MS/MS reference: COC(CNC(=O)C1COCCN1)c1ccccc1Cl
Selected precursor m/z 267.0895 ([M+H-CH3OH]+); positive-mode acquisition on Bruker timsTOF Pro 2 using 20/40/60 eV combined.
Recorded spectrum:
86.0607[986]  117.0578[94]  118.0658[509]  119.0732[494]  139.0314[69]  154.0418[781]  182.0378[999]  267.0888[194]
